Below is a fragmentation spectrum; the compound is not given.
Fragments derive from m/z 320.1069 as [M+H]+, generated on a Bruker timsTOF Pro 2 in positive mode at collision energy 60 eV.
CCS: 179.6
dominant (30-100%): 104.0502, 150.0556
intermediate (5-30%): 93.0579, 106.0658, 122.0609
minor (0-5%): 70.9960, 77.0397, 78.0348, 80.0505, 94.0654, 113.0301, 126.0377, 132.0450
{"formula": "C15H17N3O3S", "groups": "carboxylic acid; amide; pyridine; thiazole", "smiles": "c1cnccc1CC(NC(=O)c1sc(CC)nc1C)C(=O)O", "name": "2-[(2-ethyl-4-methyl-1,3-thiazol-5-yl)formamido]-3-(pyridin-4-yl)propanoic acid"}
